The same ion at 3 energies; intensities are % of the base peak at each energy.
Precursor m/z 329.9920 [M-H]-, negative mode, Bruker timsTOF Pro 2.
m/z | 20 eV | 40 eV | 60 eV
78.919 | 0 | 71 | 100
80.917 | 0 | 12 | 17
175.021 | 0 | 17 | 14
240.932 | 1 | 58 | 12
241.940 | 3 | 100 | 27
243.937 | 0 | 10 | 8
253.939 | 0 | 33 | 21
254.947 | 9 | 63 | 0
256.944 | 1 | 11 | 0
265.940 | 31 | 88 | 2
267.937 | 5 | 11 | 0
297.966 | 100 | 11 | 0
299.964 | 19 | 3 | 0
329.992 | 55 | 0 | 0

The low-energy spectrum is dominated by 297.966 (C10H9BrN3OS-), the high-energy spectrum by 78.919 (Br-).
fragments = 297.966 C10H9BrN3OS-, 265.940 C9H5BrN3S-, 253.939 C8H5BrN3S-, 241.940 C7H5BrN3S-, 78.919 Br-
formula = C11H14BrN3O2S
smiles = COC(CSc1nc2cc(Br)c(C)nc2[nH]1)OC
